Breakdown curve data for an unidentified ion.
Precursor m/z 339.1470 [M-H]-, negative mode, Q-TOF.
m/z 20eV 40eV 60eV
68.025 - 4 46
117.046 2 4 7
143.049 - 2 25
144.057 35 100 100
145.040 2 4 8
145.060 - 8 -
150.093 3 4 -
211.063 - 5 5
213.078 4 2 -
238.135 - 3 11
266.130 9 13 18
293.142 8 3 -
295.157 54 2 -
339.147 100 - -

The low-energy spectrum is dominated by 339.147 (C18H19N4O3-), the high-energy spectrum by 144.057 (C8H6N3-).
Q: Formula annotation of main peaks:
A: 295.157 C17H19N4O-, 266.130 C16H16N3O-, 144.057 C8H6N3-, 68.025 C2H2N3-
Q: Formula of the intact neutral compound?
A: C18H20N4O3
Q: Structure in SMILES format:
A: O=C(O)C1CC2CCCCC2N1C(=O)c1ccc(-n2cncn2)cc1
